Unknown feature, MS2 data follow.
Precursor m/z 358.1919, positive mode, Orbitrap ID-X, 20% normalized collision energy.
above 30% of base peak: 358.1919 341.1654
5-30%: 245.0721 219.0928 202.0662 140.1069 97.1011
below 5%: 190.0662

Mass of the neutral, [M+H]+ basis: 358.1919 - 1.0073 = 357.1846 Da
Of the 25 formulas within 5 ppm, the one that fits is C20H24FN3O2 (-1.8 ppm, RDBE 10).
Breaking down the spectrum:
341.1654 C20H22FN2O2+, loss of ammonia (H3N)
245.0721 C13H10FN2O2+, loss of C7H15N
219.0928 C12H12FN2O+, loss of C8H13NO
202.0662 C12H9FNO+, loss of C8H16N2O
140.1069 C8H14NO+, loss of C12H11FN2O
97.1011 C7H13+, loss of C13H12FN3O2
Substructure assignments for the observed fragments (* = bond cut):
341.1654 *C1(C)CCCCC1C(=O)NCc1ccc(Oc2cccnc2)c(F)c1
245.0721 *C(=O)NCc1ccc(Oc2cccnc2)c(F)c1
219.0928 *NCc1ccc(Oc2cccnc2)c(F)c1
202.0662 *Cc1ccc(Oc2cccnc2)c(F)c1
Annotation: CC1(N)CCCCC1C(=O)NCc1ccc(Oc2cccnc2)c(F)c1, C20H24FN3O2
